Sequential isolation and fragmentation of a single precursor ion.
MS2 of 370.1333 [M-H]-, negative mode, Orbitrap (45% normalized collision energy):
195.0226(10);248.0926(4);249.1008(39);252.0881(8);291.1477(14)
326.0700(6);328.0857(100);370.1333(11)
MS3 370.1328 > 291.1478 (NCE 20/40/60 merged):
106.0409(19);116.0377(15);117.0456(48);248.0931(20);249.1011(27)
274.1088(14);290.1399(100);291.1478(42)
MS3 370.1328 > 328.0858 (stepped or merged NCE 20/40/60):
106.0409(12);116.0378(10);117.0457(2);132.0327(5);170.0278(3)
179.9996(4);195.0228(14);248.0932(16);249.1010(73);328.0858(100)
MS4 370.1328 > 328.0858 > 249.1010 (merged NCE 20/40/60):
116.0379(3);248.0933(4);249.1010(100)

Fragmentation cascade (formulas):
C18H20N5O2S- -(CH3O2S)-> C17H17N5-
C18H20N5O2S- -(C3H6)-> C15H14N5O2S- -(CH3O2S)-> C14H11N5-
Formula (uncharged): C18H21N5O2S
Structure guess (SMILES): Cc1ncc(-c2ccnc(Nc3ccc(S(C)(=O)=O)cc3)n2)n1C(C)C
